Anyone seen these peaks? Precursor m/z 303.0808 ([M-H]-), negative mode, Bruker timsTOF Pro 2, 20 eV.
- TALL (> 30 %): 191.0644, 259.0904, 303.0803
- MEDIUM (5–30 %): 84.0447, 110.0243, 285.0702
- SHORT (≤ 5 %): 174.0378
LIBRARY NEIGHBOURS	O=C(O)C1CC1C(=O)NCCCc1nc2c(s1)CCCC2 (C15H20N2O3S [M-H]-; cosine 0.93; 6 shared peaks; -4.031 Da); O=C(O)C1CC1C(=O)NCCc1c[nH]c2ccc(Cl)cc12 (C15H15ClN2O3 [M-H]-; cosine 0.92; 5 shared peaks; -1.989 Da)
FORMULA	C15H16N2O3S
PRECURSOR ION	C15H15N2O3S-
RDBE	9
SMILES	O=C(O)C1CC1C(=O)NCCCc1nc2ccccc2s1
